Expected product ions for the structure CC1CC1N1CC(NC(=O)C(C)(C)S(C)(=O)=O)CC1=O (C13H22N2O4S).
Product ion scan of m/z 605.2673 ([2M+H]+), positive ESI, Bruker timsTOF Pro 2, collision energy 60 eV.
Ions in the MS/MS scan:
peak_mz: [138.0920,110.0974,303.1374,96.0451,84.0460,181.0997]
i: [100,19,9,8,2,2]
